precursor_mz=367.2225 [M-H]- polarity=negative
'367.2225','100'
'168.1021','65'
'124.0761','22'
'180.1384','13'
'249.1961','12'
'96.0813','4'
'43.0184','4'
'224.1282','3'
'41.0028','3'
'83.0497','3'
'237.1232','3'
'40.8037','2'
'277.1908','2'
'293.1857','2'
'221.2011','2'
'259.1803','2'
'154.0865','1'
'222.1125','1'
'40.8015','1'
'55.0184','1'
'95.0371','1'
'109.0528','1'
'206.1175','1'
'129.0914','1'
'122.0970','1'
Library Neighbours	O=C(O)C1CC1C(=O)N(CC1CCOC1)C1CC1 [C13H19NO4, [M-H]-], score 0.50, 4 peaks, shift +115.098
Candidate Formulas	C12H29FN8O4 (+0.5 ppm), C23H32N2S (+3.1 ppm), C19H32N2O5 (-3.7 ppm), C22H34ClFO (+4.2 ppm), C19H38ClFOS (-4.9 ppm); 20 CHNOPSFCl formulas within 5 ppm
Formula	C19H32N2O5
Fragments	180.1384 C11H18NO-; 168.1021 C9H14NO2-; 124.0761 C7H10NO-
Class	Organic acids and derivatives > Carboxylic acids and derivatives > Amino acids, peptides, and analogues
Groups	carboxylic acid, ester, amide, secondary amine, pyrrolidine
Name	Perindopril
Smiles	CCCC(NC(C)C(=O)N1C(C(=O)O)CC2CCCCC21)C(=O)OCC
Instrument	Orbitrap ID-X
Collision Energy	stepped or merged NCE 20/30/60
